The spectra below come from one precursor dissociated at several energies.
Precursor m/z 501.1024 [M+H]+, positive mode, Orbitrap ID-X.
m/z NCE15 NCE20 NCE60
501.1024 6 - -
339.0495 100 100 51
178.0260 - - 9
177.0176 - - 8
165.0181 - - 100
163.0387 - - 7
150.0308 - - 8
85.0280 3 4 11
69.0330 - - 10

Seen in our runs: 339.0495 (C18H11O7+) tops the low-energy scan, 165.0181 (C8H5O4+) tops the high-energy scan.
{"fragments": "339.0495 C18H11O7+; 165.0181 C8H5O4+; 85.0280 C4H5O2+; 69.0330 C4H5O+", "formula": "C24H20O12", "class": "Coumarins and derivatives", "np_class": "Shikimates and Phenylpropanoids > Coumarins > Simple coumarins", "smiles": "O=c1ccc2ccc(Oc3cc4cc(O)c(OC5OC(CO)C(O)C(O)C5O)cc4oc3=O)cc2o1", "name": "demethyldaphnoretin-7-O-glucoside", "reported_from": "Daphne oleoides"}
